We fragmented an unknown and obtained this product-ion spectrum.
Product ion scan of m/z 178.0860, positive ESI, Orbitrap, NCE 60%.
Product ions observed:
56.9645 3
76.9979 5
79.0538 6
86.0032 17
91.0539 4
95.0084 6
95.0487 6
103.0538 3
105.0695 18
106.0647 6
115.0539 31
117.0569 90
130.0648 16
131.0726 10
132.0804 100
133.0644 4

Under [M+H]+, neutral M equals 178.0860 - 1.0073 = 177.0787 Da.
At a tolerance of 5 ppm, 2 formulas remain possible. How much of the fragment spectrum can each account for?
C10H11NO2 -1.4 ppm, 91%
C5H12ClN5 +3.4 ppm, 0%
The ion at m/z 132.0804 discriminates the candidates: C10H11NO2 gives C9H10N+, while C5H12ClN5 offers no subformula.
C10H11NO2 was retained as the molecular formula: -1.4 ppm, RDBE 6, best fragment agreement.
Key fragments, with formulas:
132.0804 C9H10N+, loss of formic acid (or H2O + CO) (CH2O2)
131.0726 C9H9N+, loss of CH3O2
130.0648 C9H8N+, loss of CH4O2
117.0569 C8H7N+, loss of C2H5O2
115.0539 C9H7+, loss of CH5NO2
105.0695 C8H9+, loss of C2H3NO2
79.0538 C6H7+, loss of C4H5NO2
Final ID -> O=C(O)C1CCNc2ccccc21 | C10H11NO2
Without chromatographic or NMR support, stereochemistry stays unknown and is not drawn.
